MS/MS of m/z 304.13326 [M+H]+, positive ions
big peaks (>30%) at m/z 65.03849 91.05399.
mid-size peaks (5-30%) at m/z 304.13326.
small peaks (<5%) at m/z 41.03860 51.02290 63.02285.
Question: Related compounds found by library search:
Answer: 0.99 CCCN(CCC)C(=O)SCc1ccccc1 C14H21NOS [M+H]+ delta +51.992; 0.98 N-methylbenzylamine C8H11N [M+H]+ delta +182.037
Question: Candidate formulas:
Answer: C20H17NO2 (+0.2 ppm), C15H18ClN5 (+3.0 ppm), C11H23ClFNO5 (+3.6 ppm), C15H17F4NO (+4.5 ppm); 19 CHNOPSFCl formulas within 5 ppm
Question: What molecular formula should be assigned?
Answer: C20H17NO2
Question: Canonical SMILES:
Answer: O=C1CCCc2c1c1ccccc1c(=O)n2Cc1ccccc1
Question: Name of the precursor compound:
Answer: 5-benzyl-3,4-dihydro-1,6(2H,5H)-phenanthridinedione
Question: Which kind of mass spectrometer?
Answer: Orbitrap ID-X, MSn scans merged into one pseudo-MS2
Question: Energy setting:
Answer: NCE 20/30/40/60 merged
